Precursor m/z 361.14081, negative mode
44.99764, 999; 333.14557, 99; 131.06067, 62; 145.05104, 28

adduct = [M+HCOO]-
formula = C18H16N6
groups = benzene ring; pyridine; imidazole; pyrimidine
smiles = Cc1nc2ccccc2n1C1CN(c2ncnc3ncccc23)C1
instrument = Orbitrap ID-X
collision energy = merged NCE 15/20/60
